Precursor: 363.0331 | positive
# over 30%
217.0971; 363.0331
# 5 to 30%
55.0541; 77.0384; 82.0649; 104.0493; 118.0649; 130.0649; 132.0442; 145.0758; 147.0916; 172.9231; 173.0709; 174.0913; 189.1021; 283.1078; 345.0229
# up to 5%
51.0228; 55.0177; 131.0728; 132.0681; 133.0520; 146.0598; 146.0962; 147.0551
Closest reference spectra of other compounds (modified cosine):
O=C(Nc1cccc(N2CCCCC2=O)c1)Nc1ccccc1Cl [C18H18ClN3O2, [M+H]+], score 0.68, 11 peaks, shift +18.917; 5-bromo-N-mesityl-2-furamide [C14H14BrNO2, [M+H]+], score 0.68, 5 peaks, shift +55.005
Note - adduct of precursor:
[M+H]+
Assigned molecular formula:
C16H15BrN2O3
Precursor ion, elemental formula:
C16H16BrN2O3+
Fragment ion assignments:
345.0229 C16H14BrN2O2+; 217.0971 C12H13N2O2+; 189.1021 C11H13N2O+; 174.0913 C11H12NO+; 132.0442 C8H6NO+
Neutral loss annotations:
H2O (water) to 345.0229
Functional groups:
amide, lactam, benzene ring, furan, aryl bromide
Give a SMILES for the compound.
O=C(Nc1cccc(N2CCCCC2=O)c1)c1ccc(Br)o1
Exam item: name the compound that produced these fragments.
5-bromo-N-[3-(2-oxopiperidin-1-yl)phenyl]furan-2-carboxamide
Instrument:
Orbitrap ID-X, MSn scans merged into one pseudo-MS2
CE:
stepped or merged NCE 20/40/45/60
